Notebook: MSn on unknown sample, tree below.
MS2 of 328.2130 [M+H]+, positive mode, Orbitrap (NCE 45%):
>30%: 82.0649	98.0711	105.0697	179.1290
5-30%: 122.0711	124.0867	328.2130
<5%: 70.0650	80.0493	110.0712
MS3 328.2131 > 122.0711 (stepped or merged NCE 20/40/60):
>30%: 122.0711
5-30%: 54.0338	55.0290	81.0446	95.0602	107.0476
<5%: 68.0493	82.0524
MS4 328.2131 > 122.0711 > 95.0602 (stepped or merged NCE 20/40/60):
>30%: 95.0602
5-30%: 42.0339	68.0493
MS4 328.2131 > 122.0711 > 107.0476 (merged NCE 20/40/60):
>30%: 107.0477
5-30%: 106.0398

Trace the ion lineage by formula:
C18H26N5O+ -(C12H18N2O)-> C6H8N3+ -(CHN)-> C5H7N2+
C18H26N5O+ -(C12H18N2O)-> C6H8N3+ -(CH3)-> C5H5N3+
- MolecularFormula: C18H25N5O
- Proposed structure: Cc1ccc(CNC(=O)CN2CCN(c3nccn3C)CC2)cc1
